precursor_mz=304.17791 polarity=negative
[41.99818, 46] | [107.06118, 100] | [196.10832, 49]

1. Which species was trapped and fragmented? [M-H]-
2. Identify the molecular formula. C15H23N5O2
3. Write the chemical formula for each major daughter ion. 196.10832 C9H14N3O2-, 107.06118 C6H7N2-, 41.99818 CNO-
4. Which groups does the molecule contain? amide, tertiary amine, urea, pyridine, piperidine
5. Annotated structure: N(C(=O)NC1CCN(CC(=O)NC)CC1)c1ccnc(C)c1
6. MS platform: Orbitrap ID-X
7. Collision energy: stepped or merged NCE 15/20/60
